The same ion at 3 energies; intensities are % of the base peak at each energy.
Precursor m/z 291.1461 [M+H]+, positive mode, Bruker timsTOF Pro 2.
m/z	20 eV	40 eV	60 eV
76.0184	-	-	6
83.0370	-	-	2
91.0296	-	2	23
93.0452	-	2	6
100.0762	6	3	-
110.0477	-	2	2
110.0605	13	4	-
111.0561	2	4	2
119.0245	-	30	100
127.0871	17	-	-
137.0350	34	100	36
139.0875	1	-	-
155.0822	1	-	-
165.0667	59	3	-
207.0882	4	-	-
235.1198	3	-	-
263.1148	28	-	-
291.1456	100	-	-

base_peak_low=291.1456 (C14H19N4O3+); base_peak_high=119.0245 (C6H3N2O+)
1. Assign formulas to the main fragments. 263.1148 C12H15N4O3+; 165.0667 C8H9N2O2+; 137.0350 C6H5N2O2+; 127.0871 C6H11N2O+; 119.0245 C6H3N2O+; 110.0605 C6H8NO+; 91.0296 C5H3N2+
2. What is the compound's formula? C14H18N4O3
3. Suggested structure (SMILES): c1(C)noc(CC)c1NC(=O)Nc1ccc(OCC)nc1
4. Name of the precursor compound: 1-(6-ethoxypyridin-3-yl)-3-(5-ethyl-3-methyl-1,2-oxazol-4-yl)urea
